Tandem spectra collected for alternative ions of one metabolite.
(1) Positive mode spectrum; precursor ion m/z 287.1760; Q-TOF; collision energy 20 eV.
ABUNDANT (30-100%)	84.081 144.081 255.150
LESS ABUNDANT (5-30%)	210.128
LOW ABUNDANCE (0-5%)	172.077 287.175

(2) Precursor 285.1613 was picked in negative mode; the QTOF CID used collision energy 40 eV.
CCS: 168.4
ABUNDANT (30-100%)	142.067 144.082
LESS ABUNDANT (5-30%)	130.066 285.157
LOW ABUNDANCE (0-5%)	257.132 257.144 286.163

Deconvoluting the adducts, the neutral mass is 286.1687 from 287.1760 as [M+H]+, 286.1686 from 285.1613 as [M-H]-.
Give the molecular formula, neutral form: C17H22N2O2. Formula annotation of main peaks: from the [M+H]+ precursor, 255.150 C16H19N2O+, 172.077 C11H10NO+, 144.081 C10H10N+, 84.081 C5H10N+. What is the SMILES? COC1(CNC(=O)Cc2c[nH]c3cc(C)ccc23)CCC1.
